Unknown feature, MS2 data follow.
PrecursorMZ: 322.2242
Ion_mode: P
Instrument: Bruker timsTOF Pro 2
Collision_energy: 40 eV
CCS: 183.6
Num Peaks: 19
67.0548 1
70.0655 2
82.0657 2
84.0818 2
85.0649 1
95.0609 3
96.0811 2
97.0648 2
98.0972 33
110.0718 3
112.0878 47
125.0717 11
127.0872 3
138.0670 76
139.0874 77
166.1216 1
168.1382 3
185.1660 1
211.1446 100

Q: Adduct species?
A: [M+H]+
Q: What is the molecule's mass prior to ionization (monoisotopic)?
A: 321.2165
Q: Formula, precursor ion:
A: C16H28N5O2+
Q: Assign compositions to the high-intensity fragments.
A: 211.1446 C11H19N2O2+, 139.0874 C7H11N2O+, 138.0670 C6H8N3O+
Q: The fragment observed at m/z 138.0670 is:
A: C6H8N3O+
Q: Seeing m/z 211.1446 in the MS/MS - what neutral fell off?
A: C5H9N3
Q: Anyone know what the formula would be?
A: C16H27N5O2
Q: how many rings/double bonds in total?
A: 6
Q: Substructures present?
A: tertiary amine, urea, piperidine, pyrazole
Q: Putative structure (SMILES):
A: Cc1cc(NC(=O)NC2CCN(CC3CCOC3)CC2)n(C)n1
Q: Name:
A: 3-(1,3-dimethyl-1H-pyrazol-5-yl)-1-{1-[(oxolan-3-yl)methyl]piperidin-4-yl}urea
